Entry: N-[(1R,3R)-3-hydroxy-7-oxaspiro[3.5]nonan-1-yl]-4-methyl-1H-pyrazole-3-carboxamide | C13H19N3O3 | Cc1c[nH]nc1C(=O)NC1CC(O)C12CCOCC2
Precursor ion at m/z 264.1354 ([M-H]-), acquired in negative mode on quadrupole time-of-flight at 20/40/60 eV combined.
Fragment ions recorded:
264.136 [100] 220.109 [50] 150.068 [21] 124.052 [12] 81.046 [12] 246.125 [9] 190.099 [6] 216.114 [3]
Collision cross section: 165.4
